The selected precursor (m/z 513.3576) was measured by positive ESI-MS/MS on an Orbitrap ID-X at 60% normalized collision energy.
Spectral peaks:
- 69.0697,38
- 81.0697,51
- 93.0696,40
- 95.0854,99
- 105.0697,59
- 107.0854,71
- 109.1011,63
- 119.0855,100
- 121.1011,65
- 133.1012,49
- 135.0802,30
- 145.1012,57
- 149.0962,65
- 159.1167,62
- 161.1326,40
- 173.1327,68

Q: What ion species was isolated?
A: [M+H]+
Q: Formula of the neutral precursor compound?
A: C32H48O5
Q: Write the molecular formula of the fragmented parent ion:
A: C32H49O5+
Q: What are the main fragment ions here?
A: 173.1327 C13H17+; 121.1011 C9H13+; 119.0855 C9H11+; 107.0854 C8H11+; 95.0854 C7H11+
Q: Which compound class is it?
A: Triterpenoids
Q: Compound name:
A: AKBA
Q: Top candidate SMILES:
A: CC(=O)OC1CCC2(C)C(CCC3(C)C2C(=O)C=C2C4C(C)C(C)CCC4(C)CCC23C)C1(C)C(=O)O
Q: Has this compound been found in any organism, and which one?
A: Boswellia sacra, Boswellia serrata, Boswellia papyrifera
